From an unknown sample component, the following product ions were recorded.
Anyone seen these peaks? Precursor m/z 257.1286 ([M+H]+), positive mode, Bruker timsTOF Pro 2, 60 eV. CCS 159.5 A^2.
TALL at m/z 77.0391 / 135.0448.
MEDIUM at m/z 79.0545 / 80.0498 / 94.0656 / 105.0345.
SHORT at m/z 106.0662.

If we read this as [M+H]+, the neutral should be 257.1286 - 1.0073 = 256.1213 Da.
Accurate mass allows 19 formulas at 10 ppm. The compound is C15H16N2O2 (+0.6 ppm, 9 rings plus double bonds).
Peak-by-peak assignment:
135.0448 C8H7O2+, loss of C7H10N2; methylenedioxybenzyl or methoxybenzoyl
105.0345 C7H5O+, loss of C8H12N2O
94.0656 C6H8N+, loss of C9H9NO2
80.0498 C5H6N+, loss of C10H11NO2
79.0545 C6H7+, loss of C9H10N2O2
77.0391 C6H5+, loss of C9H12N2O2; phenyl
Identification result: [(1,3-dioxaindan-5-yl)methyl][1-(pyridin-4-yl)ethyl]amine (C15H16N2O2) with SMILES c1(CNC(C)c2ccncc2)ccc2c(c1)OCO2.
Note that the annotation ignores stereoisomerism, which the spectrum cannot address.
